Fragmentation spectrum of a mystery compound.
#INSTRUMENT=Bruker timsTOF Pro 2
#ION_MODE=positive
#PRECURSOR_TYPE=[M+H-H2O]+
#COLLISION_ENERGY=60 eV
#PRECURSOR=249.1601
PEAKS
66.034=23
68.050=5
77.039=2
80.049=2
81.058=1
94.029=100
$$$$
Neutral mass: 266.1630. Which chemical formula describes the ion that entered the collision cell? C14H21N2O2+. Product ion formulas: 94.029 C5H4NO+; 68.050 C4H6N+; 66.034 C4H4N+. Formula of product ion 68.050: C4H6N+. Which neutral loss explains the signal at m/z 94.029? C9H17NO. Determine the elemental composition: C14H22N2O3. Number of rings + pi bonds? 5. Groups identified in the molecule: amide; alcohol. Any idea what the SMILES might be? OC1(CNC(=O)c2cccn2C(C)C)CCOCC1.
